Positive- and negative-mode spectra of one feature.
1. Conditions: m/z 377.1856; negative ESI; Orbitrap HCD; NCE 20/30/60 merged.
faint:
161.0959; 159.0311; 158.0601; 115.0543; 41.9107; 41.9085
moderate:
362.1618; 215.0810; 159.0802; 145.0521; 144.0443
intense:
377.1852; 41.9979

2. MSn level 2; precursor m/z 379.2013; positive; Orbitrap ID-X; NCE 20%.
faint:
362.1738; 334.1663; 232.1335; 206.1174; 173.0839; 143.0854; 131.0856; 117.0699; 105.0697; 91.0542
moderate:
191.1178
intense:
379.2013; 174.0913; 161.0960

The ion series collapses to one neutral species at 378.1929 from 377.1856 as [M-H]-; 378.1940 from 379.2013 as [M+H]+.
Q: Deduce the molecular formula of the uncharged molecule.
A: C23H26N2O3
Q: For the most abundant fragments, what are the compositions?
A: from the [M-H]- precursor, 362.1618 C22H22N2O3-, 159.0802 C11H11O-, 145.0521 C9H7NO-, 144.0443 C9H6NO-, 41.9979 CNO-
Q: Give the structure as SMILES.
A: COc1ccc2[nH]cc(CCNC(=O)C3(c4ccccc4)CCOCC3)c2c1
